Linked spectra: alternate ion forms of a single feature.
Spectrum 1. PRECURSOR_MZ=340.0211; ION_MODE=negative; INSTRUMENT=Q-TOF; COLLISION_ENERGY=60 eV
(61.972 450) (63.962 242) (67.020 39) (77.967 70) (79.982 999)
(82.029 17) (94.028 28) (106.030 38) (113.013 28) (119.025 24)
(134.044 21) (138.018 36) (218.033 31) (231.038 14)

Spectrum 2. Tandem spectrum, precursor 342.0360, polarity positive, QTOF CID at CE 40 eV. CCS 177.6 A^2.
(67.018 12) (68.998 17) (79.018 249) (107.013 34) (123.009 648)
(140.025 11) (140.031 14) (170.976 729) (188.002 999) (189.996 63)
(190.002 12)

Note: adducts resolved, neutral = 341.0284 from 340.0211 as [M-H]-, 341.0287 from 342.0360 as [M+H]+.
Formula	C13H9F2N3O4S
Fragments	from the [M+H]+ precursor, 79.018 C5H3O+
Smiles	Cc1oc(-c2nc(-c3ccc(F)c(F)c3)no2)cc1S(N)(=O)=O
